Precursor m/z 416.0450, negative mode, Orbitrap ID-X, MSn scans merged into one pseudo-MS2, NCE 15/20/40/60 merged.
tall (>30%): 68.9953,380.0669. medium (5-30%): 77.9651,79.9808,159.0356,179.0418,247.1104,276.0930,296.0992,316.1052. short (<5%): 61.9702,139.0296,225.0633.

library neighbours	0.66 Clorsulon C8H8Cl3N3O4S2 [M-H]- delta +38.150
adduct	[M+Cl]-
formula	C17H14F3N3O2S
precursor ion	C17H14ClF3N3O2S-
class	Azoles / Pyrazoles
name	celecoxib
smiles	Cc1ccc(-c2cc(C(F)(F)F)nn2-c2ccc(S(N)(=O)=O)cc2)cc1
